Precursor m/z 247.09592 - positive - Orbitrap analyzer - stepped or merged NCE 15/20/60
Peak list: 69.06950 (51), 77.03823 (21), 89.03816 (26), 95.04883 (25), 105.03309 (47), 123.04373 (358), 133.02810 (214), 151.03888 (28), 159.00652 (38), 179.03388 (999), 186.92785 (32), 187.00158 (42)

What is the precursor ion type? [M+H]+
Neutral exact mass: 246.0892
Precursor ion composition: C14H15O4+
Give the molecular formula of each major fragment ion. 179.03388 C9H7O4+; 159.00652 C9H3O3+; 133.02810 C8H5O2+; 69.06950 C5H9+
What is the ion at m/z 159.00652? C9H3O3+
Losses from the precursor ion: C5H8 (isoprene (C5H8)) to 179.03388
Which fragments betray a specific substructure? 77.03823 = phenyl; 69.06950 = prenyl cation
Candidate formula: C14H14O4
Number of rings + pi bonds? 8
State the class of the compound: Phenylpropanoids and polyketides / Coumarins and derivatives
Pathway, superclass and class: Shikimates and Phenylpropanoids > Coumarins > Simple coumarins
Notes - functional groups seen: phenol, benzene ring, prenyl
Exam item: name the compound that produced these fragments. Prenyletin
Suggested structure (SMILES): C(COc1cc2oc(=O)ccc2cc1O)=C(C)C
